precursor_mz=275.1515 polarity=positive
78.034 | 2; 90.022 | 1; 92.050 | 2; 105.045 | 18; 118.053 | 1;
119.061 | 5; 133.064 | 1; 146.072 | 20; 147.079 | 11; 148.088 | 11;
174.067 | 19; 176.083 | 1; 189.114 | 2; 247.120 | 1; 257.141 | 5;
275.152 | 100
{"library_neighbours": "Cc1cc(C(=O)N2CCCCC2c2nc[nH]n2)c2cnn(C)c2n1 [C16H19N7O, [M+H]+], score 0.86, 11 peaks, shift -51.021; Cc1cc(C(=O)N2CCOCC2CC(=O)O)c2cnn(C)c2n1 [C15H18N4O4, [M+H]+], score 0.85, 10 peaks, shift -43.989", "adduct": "[M+H]+", "formula": "C14H18N4O2", "smiles": "Cc1cc(C(=O)N2CCC(C)(O)C2)c2cnn(C)c2n1", "instrument": "Bruker timsTOF Pro 2", "collision_energy": "20/40/60 eV combined"}
